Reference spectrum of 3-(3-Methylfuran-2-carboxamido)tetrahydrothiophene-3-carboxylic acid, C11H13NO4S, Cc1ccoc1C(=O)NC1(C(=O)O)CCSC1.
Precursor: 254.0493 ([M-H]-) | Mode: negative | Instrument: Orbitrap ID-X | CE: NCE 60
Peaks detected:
41.0028	30	C2HO-
41.9981	15	CNO-
55.0184	44	C3H3O-
63.0235	22	C5H3-
81.0341	100	C5H5O-
123.0445	33
164.0710	45	C9H10NO2-
